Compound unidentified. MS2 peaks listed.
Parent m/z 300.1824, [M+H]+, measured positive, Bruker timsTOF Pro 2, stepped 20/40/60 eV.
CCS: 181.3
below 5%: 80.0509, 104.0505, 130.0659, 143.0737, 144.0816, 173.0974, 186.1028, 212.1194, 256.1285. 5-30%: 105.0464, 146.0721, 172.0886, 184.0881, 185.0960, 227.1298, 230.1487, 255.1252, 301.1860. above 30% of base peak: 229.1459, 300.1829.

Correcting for [M+H]+, the parent compound comes out at 300.1824 - 1.0073 = 299.1751 Da.
10 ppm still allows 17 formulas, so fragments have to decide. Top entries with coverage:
C16H21N5O +1.7 ppm, 86%
C14H26N3O2P -3.8 ppm, 60%
C8H25N7O3S +3.9 ppm, 70%
C11H21F4N5 +6.1 ppm, 61%
The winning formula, C16H21N5O, shows a +1.7 ppm deviation and RDBE 9.
Breaking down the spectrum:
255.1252 C14H15N4O+, loss of dimethylamine or ethylamine (C2H7N)
229.1459 C13H17N4+, loss of C3H5NO
227.1298 C13H15N4+, loss of C3H7NO
184.0881 C11H10N3+, loss of C5H12N2O
172.0886 C10H10N3+, loss of C6H12N2O
146.0721 C8H8N3+, loss of C8H14N2O
105.0464 C6H5N2+, loss of C10H17N3O
Interpreted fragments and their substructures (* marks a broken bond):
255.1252 *C(=O)N1CCC(c2cc(-c3ccncc3)[nH]n2)CC1
229.1459 *N1CCC(c2cc(-c3ccncc3)[nH]n2)CC1
227.1298 *N1CCC(c2cc(-c3ccncc3)[nH]n2)CC1
146.0721 *c1cc(-c2ccncc2)[nH]n1
Matched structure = N-ethyl-4-[5-(pyridin-4-yl)-1H-pyrazol-3-yl]piperidine-1-carboxamide, C16H21N5O, CCNC(=O)N1CCC(c2cc(-c3ccncc3)[nH]n2)CC1
Be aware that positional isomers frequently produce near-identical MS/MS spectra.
